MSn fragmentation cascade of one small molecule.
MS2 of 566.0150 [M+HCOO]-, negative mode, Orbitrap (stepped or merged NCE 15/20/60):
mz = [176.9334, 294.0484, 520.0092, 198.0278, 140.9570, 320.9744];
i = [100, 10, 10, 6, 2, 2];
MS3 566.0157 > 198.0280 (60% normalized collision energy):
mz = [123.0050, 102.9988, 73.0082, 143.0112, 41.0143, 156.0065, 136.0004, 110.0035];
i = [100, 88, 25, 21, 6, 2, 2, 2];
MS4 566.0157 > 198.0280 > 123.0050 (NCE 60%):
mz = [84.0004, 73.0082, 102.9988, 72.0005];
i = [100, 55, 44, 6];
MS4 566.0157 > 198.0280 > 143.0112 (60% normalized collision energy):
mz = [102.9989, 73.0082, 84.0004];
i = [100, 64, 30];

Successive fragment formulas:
C21H17Cl2F3N3O6S- -(C13H14Cl2O6S)-> C8H3F3N3- -(CHN3)-> C7H2F3-
{"formula": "C20H16Cl2F3N3O4S", "smiles": "c1c(-c2cn(C3C(O)C(CO)OC(Sc4ccc(Cl)c(Cl)c4)C3O)nn2)cc(F)c(F)c1F"}
